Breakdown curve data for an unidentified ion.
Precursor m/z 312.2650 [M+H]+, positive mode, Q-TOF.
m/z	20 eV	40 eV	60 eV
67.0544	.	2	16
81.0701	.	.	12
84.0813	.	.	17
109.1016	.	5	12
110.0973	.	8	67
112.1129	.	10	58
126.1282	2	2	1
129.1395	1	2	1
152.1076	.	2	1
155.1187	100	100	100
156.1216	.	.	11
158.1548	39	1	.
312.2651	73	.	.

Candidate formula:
C17H33N3O2
What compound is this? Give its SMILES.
COCCC1(CNC(=O)NCC2CCCN(C)C2)CCCC1
Proposed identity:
3-{[1-(2-methoxyethyl)cyclopentyl]methyl}-1-[(1-methylpiperidin-3-yl)methyl]urea
